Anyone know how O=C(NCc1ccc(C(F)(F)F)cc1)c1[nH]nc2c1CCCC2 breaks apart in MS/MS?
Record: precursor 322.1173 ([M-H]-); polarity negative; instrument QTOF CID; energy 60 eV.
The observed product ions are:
over 30% at m/z 119.0617 145.0270 121.0775.
5 to 30% at m/z 93.0464 117.0461.
up to 5% at m/z 134.0348.
CCS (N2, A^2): 179.4
